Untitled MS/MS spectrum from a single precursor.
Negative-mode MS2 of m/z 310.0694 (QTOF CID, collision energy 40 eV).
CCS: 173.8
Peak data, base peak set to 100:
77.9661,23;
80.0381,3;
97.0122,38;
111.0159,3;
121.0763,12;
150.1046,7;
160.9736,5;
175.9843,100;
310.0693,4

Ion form [M-H]-; neutral M computed as 310.0694 + 1.0073 = 311.0767.
59 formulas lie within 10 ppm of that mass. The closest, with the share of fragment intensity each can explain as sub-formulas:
C6H14F4N5O3P -1.2 ppm, 100%
C13H17N3O2S2 +1.5 ppm, 100%
C10H18FN3O3S2 -2.2 ppm, 100%
Result: C13H17N3O2S2 (+1.5 ppm, RDBE 7). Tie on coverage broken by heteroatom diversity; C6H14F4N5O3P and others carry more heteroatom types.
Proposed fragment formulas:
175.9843 C5H6NO2S2-, loss of C8H10N2
150.1046 C8H12N3-, loss of C5H4O2S2
121.0763 C7H9N2-, loss of C6H7NO2S2
97.0122 C5H5S-, loss of C8H11N3O2S
77.9661 NO2S-, loss of C13H16N2S
Candidate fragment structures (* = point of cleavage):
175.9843 *NS(=O)(=O)c1ccc(C)s1
150.1046 *NCC1CCn2ccnc2C1
121.0763 *C1CCn2ccnc2C1
97.0122 *c1ccc(C)s1
The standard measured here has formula C13H17N3O2S2 and structure Cc1ccc(S(=O)(=O)NCC2CCn3ccnc3C2)s1.
